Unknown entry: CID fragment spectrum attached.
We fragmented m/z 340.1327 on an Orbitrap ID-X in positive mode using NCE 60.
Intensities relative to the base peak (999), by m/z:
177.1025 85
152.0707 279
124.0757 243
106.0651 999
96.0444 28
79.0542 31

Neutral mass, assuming [M+H]+: 340.1327 - 1.0073 = 339.1254 Da.
32 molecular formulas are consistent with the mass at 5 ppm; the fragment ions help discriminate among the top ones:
C13H15F2N7O2 -0.3 ppm, 100%
C15H21N3O4S +0.4 ppm, 100%
C14H19FN5O2P -1.8 ppm, 100%
C10H16F3N7O3 -3.7 ppm, 100%
The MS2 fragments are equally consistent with C15H21N3O4S and with C13H15F2N7O2; C15H21N3O4S is the formula (+0.4 ppm, RDBE 7).
Major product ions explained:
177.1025 C10H13N2O+, loss of C5H9NO3S
152.0707 C8H10NO2+, loss of C7H12N2O2S
124.0757 C7H10NO+, loss of C8H12N2O3S
106.0651 C7H8N+, loss of C8H14N2O4S
Each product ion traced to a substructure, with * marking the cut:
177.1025 *C(C)NC(=O)c1ncccc1CC
106.0651 *c1ncccc1CC
Annotation: c1(CC)cccnc1C(=O)NC(C)C(=O)N1CCS(=O)(=O)CC1, C15H21N3O4S
Because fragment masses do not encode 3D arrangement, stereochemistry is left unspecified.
